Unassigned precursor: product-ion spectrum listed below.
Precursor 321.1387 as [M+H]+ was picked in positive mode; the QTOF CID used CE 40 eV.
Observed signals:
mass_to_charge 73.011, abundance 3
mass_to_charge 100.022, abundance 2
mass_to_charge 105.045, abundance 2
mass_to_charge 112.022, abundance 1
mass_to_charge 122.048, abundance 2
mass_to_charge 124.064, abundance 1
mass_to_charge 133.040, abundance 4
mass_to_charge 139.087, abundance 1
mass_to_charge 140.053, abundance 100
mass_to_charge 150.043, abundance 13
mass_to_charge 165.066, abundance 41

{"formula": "C15H20N4O2S", "smiles": "c1(OC)ccc(NC(=O)NC(C)(C)c2nc(C)cs2)c(C)n1", "name": "1-(6-methoxy-2-methylpyridin-3-yl)-3-[2-(4-methyl-1,3-thiazol-2-yl)propan-2-yl]urea"}
